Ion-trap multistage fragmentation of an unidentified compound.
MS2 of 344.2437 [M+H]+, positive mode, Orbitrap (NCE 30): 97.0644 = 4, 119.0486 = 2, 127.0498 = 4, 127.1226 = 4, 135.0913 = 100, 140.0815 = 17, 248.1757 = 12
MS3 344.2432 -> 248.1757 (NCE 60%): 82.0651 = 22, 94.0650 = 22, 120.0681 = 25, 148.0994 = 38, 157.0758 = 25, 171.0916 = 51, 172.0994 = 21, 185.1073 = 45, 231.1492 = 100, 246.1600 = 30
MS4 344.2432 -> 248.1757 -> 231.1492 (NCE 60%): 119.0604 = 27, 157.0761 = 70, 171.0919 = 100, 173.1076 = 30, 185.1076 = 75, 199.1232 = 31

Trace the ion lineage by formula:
C19H30N5O+ -(C5H8N2)-> C14H22N3O+ -(H3N)-> C14H19N2O+
Q: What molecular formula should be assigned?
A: C19H29N5O
Q: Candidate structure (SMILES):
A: CCC(CC)n1nc(C)cc1C(=O)N(C)C1CCCc2c1cnn2C
